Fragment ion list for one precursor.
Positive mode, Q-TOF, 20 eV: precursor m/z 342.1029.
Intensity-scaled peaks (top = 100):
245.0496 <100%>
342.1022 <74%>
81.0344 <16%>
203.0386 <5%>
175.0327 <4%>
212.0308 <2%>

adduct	[M+H]+
formula	C16H15N5O2S
smiles	Cn1c2ccccc2n2c(SCC(=O)NCc3ccco3)nnc12
